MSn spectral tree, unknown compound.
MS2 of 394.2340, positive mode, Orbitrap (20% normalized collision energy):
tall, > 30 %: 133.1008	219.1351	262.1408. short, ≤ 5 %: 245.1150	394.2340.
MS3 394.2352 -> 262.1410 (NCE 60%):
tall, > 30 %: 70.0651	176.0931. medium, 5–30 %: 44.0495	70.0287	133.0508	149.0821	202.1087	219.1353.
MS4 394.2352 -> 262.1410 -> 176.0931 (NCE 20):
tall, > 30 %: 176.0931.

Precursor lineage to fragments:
C21H28N7O+ -(C10H12)-> C11H16N7O+ -(C3H6N2O)-> C8H10N5+
- Precursor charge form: [M+H]+
- What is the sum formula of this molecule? C21H27N7O
- What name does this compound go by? N-[1-(3,5-dimethylphenyl)ethyl]-4-{1-methyl-1H-pyrazolo[3,4-d]pyrimidin-4-yl}piperazine-1-carboxamide
- Inferred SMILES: Cc1cc(C)cc(C(C)NC(=O)N2CCN(c3ncnc4c3cnn4C)CC2)c1
